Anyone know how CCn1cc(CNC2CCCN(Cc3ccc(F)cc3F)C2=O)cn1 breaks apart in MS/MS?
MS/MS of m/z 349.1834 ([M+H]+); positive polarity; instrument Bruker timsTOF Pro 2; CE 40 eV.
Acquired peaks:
tall [30-100%] | 109.076; 81.045
medium [5-30%] | 127.036
